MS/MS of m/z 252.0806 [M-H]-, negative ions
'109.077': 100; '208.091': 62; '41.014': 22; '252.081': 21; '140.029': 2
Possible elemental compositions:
C10H17ClFNO3 (-0.9 ppm), C11H15N3O2S (-2.5 ppm), C9H9F2N7 (-3.5 ppm); 9 CHNOPSFCl formulas within 5 ppm
Formula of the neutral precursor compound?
C11H15N3O2S
Precursor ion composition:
C11H14N3O2S-
Fragmentation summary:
208.091 C10H14N3S-
Best-matching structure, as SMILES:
s1nc(C2CC2)nc1N1CCCC(C(=O)O)C1
MS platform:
Orbitrap ID-X, MSn scans merged into one pseudo-MS2
Energy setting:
NCE 20/30/40/60 merged
